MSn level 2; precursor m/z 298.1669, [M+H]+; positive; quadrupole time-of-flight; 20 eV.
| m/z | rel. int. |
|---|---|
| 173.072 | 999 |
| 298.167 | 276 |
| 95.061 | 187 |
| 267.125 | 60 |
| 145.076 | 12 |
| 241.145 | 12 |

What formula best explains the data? C16H19N5O
What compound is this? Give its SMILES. Cc1nc2cc(C(=O)N(C)Cc3nccn3C)ccc2n1C
